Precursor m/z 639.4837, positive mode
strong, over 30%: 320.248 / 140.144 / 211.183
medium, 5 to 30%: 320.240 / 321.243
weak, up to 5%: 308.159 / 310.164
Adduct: [2M+H]+
Formula: C17H29N5O
Fragments: 320.248 C17H30N5O+; 140.144 C9H18N+
Smiles: CC(C)C(C(=O)NCCn1cnnc1C1CC1)N1CCCCC1
Instrument: Bruker timsTOF Pro 2
Collision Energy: 40 eV
